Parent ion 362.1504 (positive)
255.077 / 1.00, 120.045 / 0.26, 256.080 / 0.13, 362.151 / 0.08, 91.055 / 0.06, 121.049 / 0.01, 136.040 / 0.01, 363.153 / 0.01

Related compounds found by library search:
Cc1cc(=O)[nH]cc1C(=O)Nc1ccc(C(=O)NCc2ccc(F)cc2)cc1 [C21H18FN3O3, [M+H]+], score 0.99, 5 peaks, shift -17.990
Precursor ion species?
[M+H]+
Candidate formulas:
C21H19N3O3 (+1.3 ppm), C12H22F3N3O6 (-8.2 ppm), C17H15N9O (+8.8 ppm); 81 CHNOPSFCl formulas within 10 ppm
Which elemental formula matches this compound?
C21H19N3O3
Peak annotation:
255.077 C14H11N2O3+; 120.045 C7H6NO+; 91.055 C7H7+
Informative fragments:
91.055 = benzyl/tropylium
Which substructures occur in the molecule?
amide; benzene ring; pyridine
Report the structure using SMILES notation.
Cc1cc(=O)[nH]cc1C(=O)Nc1ccc(C(=O)NCc2ccccc2)cc1
Compound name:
N-[4-(benzylcarbamoyl)phenyl]-4-methyl-6-oxo-1,6-dihydropyridine-3-carboxamide
Instrument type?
Bruker timsTOF Pro 2
Which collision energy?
20 eV
CCS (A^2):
199.3
